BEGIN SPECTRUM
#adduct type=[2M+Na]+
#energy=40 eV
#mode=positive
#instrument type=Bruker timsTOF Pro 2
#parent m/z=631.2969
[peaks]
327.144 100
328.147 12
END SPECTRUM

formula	C15H20N4O3
fragments	327.144 C15H20N4NaO3+
